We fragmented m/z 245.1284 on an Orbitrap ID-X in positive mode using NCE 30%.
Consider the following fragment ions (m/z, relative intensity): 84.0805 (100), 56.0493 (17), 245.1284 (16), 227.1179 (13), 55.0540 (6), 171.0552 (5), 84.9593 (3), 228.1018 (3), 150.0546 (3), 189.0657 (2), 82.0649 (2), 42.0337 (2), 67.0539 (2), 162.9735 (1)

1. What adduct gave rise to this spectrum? [M+H]+
2. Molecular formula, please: C14H16N2O2
3. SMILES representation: O=C(O)c1ccc2[nH]cc(C3CCNCC3)c2c1
